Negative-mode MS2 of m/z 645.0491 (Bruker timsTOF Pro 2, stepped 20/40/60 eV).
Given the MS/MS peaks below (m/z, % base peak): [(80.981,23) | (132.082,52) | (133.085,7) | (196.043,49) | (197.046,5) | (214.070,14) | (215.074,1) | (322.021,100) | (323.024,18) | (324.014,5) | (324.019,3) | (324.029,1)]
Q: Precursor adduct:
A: [2M-H]-
Q: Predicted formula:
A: C14H13NO4S2
Q: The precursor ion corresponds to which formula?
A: C28H25N2O8S4-
Q: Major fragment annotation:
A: 322.021 C14H12NO4S2-, 196.043 C9H10NO2S-, 132.082 C9H10N-, 80.981 C4HS-
Q: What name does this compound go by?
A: 5-[(3-methyl-2,3-dihydro-1H-indol-1-yl)sulfonyl]thiophene-3-carboxylic acid
Q: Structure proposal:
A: CC1CN(S(=O)(=O)c2cc(C(=O)O)cs2)c2ccccc21
